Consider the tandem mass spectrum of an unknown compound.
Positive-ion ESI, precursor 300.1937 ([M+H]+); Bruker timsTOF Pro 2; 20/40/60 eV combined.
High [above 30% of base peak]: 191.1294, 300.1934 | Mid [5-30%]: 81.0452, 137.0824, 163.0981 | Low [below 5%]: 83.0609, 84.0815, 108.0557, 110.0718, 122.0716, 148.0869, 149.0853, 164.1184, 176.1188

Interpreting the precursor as [M+H]+ gives M = 300.1937 - 1.0073, i.e. 299.1864 Da.
With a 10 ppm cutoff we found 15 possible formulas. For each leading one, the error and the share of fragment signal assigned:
C12H22FN7O -1.9 ppm, 96%
C15H21N7 +1.9 ppm, 96%
C12H25N7S -9.3 ppm, 96%
Coverage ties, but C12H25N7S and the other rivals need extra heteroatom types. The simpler C15H21N7 is right (+1.9 ppm; RDBE 9).
Interpretation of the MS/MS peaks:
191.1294 C10H15N4+, loss of C5H7N3
163.0981 C8H11N4+, loss of C7H11N3
137.0824 C6H9N4+, loss of C9H13N3
122.0716 C6H8N3+, loss of C9H14N4
81.0452 C4H5N2+, loss of C11H17N5
Interpreted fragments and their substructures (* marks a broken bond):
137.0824 *CN(*)c1cc(NC)ncn1
122.0716 *CNc1ncncc1C
Match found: C15H21N7 / CNc1cc(N2CCCC2CNc2ncncc2C)ncn1
